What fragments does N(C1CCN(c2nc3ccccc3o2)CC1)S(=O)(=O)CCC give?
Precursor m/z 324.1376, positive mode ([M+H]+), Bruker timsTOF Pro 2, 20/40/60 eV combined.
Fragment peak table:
ms2 <- data.frame(mz = c(77.0388, 93.0339, 119.0372, 120.0448, 133.0525, 134.0481, 144.0809, 146.0608, 147.0558, 159.0569, 161.0715, 171.0559, 173.0715, 199.0872, 200.0941, 201.1026, 324.1383),
  intensity = c(0.03, 0.02, 0.02, 0.07, 0.03, 0.12, 0.02, 0.02, 0.70, 0.02, 0.06, 0.02, 0.23, 0.02, 0.03, 0.29, 1.00))
Ion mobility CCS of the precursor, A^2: 170.6
